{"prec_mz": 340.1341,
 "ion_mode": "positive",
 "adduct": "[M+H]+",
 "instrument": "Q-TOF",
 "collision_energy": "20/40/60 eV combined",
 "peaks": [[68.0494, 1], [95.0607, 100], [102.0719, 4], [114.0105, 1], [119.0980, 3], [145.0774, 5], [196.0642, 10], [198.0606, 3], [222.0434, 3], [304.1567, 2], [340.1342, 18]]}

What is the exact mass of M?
339.1262
Precursor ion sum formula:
C15H20ClFN5O+
For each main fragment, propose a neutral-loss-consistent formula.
145.0774 C6H10FN2O+; 119.0980 C5H12FN2+; 102.0719 C5H9FN+; 95.0607 C5H7N2+
Which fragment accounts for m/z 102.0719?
C5H9FN+
Precursor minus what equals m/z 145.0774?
C9H10ClN3
What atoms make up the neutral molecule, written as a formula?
C15H19ClFN5O
From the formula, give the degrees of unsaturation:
8
functional_groups:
amide; tertiary amine; pyrrolidine; pyrazole; aryl chloride
Structure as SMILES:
n1(C)nccc1CN1CC(F)CC1CNC(=O)c1cc(Cl)c[nH]1
